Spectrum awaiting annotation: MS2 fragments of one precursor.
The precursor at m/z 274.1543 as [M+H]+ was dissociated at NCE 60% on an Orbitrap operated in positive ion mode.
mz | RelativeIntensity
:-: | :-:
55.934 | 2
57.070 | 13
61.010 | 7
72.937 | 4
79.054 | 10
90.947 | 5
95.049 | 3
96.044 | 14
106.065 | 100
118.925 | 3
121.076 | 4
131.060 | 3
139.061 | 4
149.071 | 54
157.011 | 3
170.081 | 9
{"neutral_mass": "273.1477", "precursor_ion": "C15H20N3O2+", "fragments": "149.071 C8H9N2O+; 121.076 C7H9N2+; 106.065 C7H8N+; 95.049 C6H7O+; 57.070 C4H9+", "diagnostic_ions": "57.070 = butyl cation", "formula": "C15H19N3O2", "rdbe": "8", "groups": "amide; pyridine", "smiles": "CCc1cccnc1NC(=O)c1cc(C(C)(C)C)on1"}
